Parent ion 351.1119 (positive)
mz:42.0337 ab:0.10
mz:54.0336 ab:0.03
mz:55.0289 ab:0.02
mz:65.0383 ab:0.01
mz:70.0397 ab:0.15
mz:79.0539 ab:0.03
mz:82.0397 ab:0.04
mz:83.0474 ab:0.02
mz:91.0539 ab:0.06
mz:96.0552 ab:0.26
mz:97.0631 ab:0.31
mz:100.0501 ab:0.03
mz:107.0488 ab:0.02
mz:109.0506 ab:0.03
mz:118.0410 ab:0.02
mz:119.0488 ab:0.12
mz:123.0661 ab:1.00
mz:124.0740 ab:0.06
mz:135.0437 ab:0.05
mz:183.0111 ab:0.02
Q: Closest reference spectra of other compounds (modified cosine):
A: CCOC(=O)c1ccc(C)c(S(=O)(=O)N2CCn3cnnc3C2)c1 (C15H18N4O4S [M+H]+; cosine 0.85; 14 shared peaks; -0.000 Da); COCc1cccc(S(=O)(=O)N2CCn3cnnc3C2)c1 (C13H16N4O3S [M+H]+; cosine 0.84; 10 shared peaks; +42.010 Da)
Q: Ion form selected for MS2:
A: [M+H]+
Q: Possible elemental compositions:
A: C15H18N4O4S (-0.7 ppm), C10H25Cl2N4O3P (+1.4 ppm), C21H13F3N2 (+4.4 ppm); 54 CHNOPSFCl formulas within 5 ppm
Q: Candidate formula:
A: C15H18N4O4S
Q: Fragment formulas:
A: 123.0661 C5H7N4+, 97.0631 C4H7N3+, 96.0552 C4H6N3+
Q: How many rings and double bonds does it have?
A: 9
Q: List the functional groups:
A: ester, sulfonamide, benzene ring
Q: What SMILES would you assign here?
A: C1c2nncn2CCN1S(=O)(=O)c1ccc(C)c(C(=O)OCC)c1
Q: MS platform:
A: Orbitrap ID-X
Q: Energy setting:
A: NCE 60
